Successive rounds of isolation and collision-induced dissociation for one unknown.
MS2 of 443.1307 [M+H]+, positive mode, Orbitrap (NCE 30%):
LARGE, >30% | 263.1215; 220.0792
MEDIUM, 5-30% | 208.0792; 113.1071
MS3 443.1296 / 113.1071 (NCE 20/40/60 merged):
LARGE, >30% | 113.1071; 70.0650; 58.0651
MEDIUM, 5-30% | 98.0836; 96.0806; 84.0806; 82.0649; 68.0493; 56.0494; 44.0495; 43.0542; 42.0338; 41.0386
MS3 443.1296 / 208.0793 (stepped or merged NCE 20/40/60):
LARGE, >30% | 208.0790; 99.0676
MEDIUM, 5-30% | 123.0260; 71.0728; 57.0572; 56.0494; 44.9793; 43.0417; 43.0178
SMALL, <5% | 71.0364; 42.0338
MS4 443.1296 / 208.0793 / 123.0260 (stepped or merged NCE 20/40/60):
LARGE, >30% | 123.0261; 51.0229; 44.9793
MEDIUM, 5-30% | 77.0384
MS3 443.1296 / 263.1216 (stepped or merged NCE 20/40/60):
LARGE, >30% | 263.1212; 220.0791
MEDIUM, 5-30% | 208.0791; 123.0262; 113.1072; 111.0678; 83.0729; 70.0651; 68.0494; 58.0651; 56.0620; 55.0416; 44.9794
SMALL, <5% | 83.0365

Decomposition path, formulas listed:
C22H24ClN4O2S+, minus C16H11ClN2O2S gives C6H13N2+
C22H24ClN4O2S+, minus C11H10ClN3O gives C11H14NOS+, minus C4H7NO gives C7H7S+
C22H24ClN4O2S+, minus C8H5ClN2O gives C14H19N2OS+
FORMULA: C22H23ClN4O2S
SMILES: c1(-c2ccc(Cl)cc2)noc(CN2CCCN(C(=O)CSc3ccccc3)CC2)n1
NAME: 1-(4-{[3-(4-CHLOROPHENYL)-1,2,4-OXADIAZOL-5-YL]METHYL}-1,4-DIAZEPAN-1-YL)-2-(PHENYLSULFANYL)ETHAN-1-ONE
